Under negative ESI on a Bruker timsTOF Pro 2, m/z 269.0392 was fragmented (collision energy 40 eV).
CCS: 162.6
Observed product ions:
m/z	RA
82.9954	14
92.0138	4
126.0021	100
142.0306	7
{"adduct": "[M-H]-", "neutral_mass": "270.0463", "candidate_formulas": "C14H10N2O2S (+0.7 ppm), C10H13ClF2O4 (-2.1 ppm), C5H10F4N2O6 (-3.8 ppm), C15H11O3P (+7.0 ppm); 41 CHNOPSFCl formulas within 10 ppm", "formula": "C14H10N2O2S", "precursor_ion": "C14H9N2O2S-", "fragments": "142.0306 C9H4NO-; 126.0021 C5H4NOS-; 82.9954 C4H3S-", "smiles": "C#Cc1cccc(NC(=O)c2ccc(C(N)=O)s2)c1", "name": "N2-(3-ethynylphenyl)thiophene-2,5-dicarboxamide"}
